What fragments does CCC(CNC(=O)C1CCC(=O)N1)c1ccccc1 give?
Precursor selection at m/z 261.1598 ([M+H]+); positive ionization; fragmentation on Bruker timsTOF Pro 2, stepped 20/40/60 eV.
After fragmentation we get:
Product m/z           I         ion
     65.039           3
     84.045          39     C4H6NO+
     91.055         100       C7H7+
    129.067           4   C5H9N2O2+
    133.102          19     C10H13+
    150.128          26    C10H16N+
    261.160          15 C15H21N2O2+
Collision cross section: 160.5
